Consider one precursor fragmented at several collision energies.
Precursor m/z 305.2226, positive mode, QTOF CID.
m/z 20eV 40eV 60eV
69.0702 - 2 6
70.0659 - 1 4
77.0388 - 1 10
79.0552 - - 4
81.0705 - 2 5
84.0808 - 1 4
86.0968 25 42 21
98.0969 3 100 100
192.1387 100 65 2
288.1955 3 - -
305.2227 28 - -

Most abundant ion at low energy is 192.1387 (C12H18NO+); at high energy it is 98.0969 (C6H12N+).
- Ionization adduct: [M+H]+
- Annotate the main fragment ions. 192.1387 C12H18NO+, 98.0969 C6H12N+, 86.0968 C5H12N+
- Best-fit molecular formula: C18H28N2O2
- Connectivity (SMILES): N1(C(=O)C(N)CC(C)C)CCC(COc2ccccc2)CC1
